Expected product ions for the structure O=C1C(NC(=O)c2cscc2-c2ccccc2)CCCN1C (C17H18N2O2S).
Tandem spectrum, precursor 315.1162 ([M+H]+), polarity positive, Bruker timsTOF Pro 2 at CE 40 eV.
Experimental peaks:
115.0548	23
159.0269	29	C10H7S+
187.0220	100	C11H7OS+
